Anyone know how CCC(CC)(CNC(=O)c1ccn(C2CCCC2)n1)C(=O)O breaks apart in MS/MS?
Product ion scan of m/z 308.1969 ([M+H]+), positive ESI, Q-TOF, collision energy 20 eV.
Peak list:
m/z (Th),I(rel),Ion
163.087,47,C9H11N2O+
180.114,48,C9H14N3O+
192.114,57,C10H14N3O+
262.192,66,C15H24N3O+
290.187,100,C16H24N3O2+
308.197,12,C16H26N3O3+
